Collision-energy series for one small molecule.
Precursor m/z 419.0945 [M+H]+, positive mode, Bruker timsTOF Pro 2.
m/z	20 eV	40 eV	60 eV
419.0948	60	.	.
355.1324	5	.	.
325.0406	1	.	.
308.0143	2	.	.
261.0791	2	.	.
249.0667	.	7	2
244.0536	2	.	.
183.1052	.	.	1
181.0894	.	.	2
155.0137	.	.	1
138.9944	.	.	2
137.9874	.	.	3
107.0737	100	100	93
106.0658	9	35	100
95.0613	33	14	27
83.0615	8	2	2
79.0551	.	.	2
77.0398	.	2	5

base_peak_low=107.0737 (C7H9N+); base_peak_high=106.0658 (C7H8N+)
{"formula": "C19H19ClN4O3S", "smiles": "Cc1n[nH]cc1CNC(=O)c1cc(S(=O)(=O)N(C)c2ccccc2)ccc1Cl"}
